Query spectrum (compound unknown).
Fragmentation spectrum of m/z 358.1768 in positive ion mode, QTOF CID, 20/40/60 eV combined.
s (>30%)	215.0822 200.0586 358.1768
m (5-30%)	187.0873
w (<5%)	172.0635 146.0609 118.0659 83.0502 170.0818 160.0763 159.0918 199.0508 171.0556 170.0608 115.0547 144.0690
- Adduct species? [M+H]+
- So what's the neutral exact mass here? 357.1689
- Precursor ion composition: C19H24N3O4+
- What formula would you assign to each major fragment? 215.0822 C12H11N2O2+, 200.0586 C11H8N2O2+, 187.0873 C11H11N2O+, 172.0635 C10H8N2O+
- Fragment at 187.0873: C11H11N2O+
- Loss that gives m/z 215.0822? C7H13NO2
- Formula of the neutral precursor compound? C19H23N3O4
- How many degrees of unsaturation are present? 10
- Groups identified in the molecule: amide; methoxy; benzene ring; morpholine; pyrazole
- Identify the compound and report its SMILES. c1(OC)ccccc1-c1nn(C)cc1C(=O)N1CCOC2(CCOC2)C1
